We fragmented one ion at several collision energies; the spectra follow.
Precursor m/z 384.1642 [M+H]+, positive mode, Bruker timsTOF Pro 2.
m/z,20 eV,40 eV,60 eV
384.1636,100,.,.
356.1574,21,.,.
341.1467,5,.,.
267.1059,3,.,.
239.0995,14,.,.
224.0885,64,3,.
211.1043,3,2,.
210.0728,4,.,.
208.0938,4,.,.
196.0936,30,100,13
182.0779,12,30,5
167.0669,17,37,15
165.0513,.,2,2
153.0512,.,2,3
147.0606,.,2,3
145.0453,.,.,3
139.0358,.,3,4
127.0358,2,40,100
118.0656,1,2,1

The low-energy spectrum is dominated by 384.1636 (C20H20F2N5O+), the high-energy spectrum by 127.0358 (C7H5F2+).
Top-ranked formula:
C20H19F2N5O
Can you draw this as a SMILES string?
Cc1ccc(-c2nnn(CC(=O)N3CCC(c4c(F)cccc4F)C3)n2)cc1
